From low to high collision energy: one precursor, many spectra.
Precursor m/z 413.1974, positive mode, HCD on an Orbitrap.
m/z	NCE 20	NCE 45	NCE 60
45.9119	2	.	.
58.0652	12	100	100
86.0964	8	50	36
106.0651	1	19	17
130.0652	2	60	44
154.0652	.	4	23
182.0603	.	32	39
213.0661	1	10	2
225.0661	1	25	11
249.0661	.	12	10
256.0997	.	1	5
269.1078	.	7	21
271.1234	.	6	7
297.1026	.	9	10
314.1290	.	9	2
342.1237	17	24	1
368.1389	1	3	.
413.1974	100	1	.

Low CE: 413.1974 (C25H25N4O2+) most intense. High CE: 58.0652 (C3H8N+) most intense.
What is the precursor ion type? [M+H]+. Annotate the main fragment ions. 342.1237 C21H16N3O2+; 269.1078 C19H13N2+; 249.0661 C15H9N2O2+; 225.0661 C13H9N2O2+; 154.0652 C11H8N+; 130.0652 C9H8N+; 86.0964 C5H12N+; 58.0652 C3H8N+. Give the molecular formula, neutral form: C25H24N4O2. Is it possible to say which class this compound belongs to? N-alkylindoles. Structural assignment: CN(C)CCCn1cc(C2=C(c3c[nH]c4ccccc34)C(=O)NC2=O)c2ccccc21. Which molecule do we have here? bisindolylmaleimide i.
